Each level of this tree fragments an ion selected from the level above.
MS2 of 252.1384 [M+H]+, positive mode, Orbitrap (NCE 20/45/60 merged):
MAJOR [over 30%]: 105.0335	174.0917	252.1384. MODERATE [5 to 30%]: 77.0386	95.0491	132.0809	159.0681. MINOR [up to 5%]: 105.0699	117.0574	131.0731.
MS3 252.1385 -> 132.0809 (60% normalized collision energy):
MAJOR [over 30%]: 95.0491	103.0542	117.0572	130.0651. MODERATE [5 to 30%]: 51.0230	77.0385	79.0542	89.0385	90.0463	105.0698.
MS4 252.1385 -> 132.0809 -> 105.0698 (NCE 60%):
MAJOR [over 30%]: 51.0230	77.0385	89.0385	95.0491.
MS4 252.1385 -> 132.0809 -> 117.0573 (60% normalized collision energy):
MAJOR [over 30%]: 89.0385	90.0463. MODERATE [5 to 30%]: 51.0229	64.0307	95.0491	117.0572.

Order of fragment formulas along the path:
C17H18NO+ -(C8H8O)-> C9H10N+ -(CHN)-> C8H9+
C17H18NO+ -(C8H8O)-> C9H10N+ -(CH3)-> C8H7N+
What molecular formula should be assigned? C17H17NO
Compound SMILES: c1cccc(C(=O)C=CNc2cc(C)ccc2C)c1
